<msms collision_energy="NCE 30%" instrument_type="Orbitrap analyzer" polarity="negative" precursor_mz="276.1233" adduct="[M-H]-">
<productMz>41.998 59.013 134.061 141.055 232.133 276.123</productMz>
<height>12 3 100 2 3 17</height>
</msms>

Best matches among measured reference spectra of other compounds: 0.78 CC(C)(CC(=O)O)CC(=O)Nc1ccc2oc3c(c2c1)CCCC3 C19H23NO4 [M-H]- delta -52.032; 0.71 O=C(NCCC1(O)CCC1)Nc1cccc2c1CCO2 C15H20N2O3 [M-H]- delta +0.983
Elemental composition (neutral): C15H19NO4
Exercise: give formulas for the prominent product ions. 134.061 C8H8NO-, 59.013 C2H3O2-, 41.998 CNO-
Which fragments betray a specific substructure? 59.013 = acetate or sugar cross-ring ion; 41.998 = cyanate
Can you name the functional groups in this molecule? carboxylic acid, amide, benzene ring
Can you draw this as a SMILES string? Cc1ccc(C(=O)NC2(CC(=O)O)CCOCC2)cc1
